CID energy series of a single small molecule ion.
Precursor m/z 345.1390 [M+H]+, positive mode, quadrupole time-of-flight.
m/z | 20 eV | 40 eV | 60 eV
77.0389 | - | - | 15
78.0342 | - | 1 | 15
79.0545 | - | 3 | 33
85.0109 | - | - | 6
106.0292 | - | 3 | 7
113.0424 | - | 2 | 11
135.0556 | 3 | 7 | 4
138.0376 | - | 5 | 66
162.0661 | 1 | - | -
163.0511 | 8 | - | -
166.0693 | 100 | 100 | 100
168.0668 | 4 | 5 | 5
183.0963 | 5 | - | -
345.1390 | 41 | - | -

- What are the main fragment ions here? 166.0693 C9H12NS+; 138.0376 C7H8NS+; 78.0342 C5H4N+
- Which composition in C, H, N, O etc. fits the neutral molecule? C17H20N4O2S
- Structure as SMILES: c12sc(C(C)NC(=O)CNC(=O)c3ccccn3)nc1CCCC2
- Molecule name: 2-[(pyridin-2-yl)formamido]-N-[1-(4,5,6,7-tetrahydro-1,3-benzothiazol-2-yl)ethyl]acetamide
